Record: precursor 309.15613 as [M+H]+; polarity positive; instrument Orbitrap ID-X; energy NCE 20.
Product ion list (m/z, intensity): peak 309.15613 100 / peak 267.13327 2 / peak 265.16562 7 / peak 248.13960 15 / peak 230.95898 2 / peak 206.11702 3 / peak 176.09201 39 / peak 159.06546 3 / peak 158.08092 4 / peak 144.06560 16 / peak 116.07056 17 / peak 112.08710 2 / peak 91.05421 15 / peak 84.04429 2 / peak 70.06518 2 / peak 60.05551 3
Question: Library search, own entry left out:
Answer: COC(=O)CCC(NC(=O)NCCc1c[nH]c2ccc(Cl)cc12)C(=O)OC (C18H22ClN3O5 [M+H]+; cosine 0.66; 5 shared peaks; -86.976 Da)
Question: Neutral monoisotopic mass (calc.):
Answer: 308.1485
Question: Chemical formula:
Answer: C14H20N4O4
Question: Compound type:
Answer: Benzyloxycarbonyls
Question: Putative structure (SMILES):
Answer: NC(N)=NCCCC(NC(=O)OCc1ccccc1)C(=O)O
